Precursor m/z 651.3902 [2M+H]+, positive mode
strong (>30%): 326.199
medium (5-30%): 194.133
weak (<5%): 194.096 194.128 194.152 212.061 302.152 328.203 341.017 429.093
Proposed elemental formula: C18H23N5O
Fragment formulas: 326.199 C18H24N5O+; 194.096 C14H12N+
What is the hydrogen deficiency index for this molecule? 10
What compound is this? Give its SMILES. Cn1c(CC2CCCCC2NCc2ccc(C#N)cc2)n[nH]c1=O
MS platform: Bruker timsTOF Pro 2
Energy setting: stepped 20/40/60 eV
CCS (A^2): 236.2
